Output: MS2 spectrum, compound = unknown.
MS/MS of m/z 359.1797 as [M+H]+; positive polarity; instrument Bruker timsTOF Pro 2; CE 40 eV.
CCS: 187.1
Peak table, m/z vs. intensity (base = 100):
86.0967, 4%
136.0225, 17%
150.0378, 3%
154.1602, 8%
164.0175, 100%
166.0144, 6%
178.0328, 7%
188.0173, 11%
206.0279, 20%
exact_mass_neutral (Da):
358.1715
Which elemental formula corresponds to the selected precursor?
C20H27N2O2S+
Identify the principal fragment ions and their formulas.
206.0279 C10H8NO2S+; 164.0175 C8H6NOS+; 136.0225 C7H6NS+
Which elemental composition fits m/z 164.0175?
C8H6NOS+
What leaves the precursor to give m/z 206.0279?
C10H19N
What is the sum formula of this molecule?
C20H26N2O2S
double_bond_equivalents:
9
Functional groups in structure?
amide, lactam, thioether, benzene ring
SMILES:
O=C1Nc2ccccc2SC1CC(=O)N(C1CCCC1)C1CCCC1
